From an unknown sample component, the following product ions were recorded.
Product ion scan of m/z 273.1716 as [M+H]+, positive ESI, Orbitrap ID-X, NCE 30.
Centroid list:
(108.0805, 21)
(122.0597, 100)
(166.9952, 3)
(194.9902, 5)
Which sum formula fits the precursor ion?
C15H21N4O+
Elemental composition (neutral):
C15H20N4O
Q: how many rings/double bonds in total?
8
Give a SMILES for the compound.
Cc1ccc(C(=O)N2CCC(n3ccnc3)CC2)n1C
